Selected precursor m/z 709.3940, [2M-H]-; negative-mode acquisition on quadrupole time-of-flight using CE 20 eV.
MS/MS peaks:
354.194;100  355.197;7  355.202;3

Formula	C19H25N5O2
Precursor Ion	C38H49N10O4-
Fragments	354.194 C19H24N5O2-
